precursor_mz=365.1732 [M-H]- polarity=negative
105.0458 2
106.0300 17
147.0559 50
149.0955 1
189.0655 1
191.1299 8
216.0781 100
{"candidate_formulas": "C19H22N6O2 (+0.1 ppm), C11H23F5N6O2 (+0.6 ppm), C18H27ClN4O2 (-4.9 ppm); 61 CHNOPSFCl formulas within 10 ppm", "formula": "C19H22N6O2", "fragments": "216.0781 C11H10N3O2-, 191.1299 C10H15N4-, 147.0559 C8H7N2O-", "smiles": "Cc1ccc(-c2cc(C(=O)N3CCn4c(nnc4C4CCCC4)C3)[nH]n2)o1", "instrument": "Bruker timsTOF Pro 2", "collision_energy": "40 eV", "ccs": "202.8"}
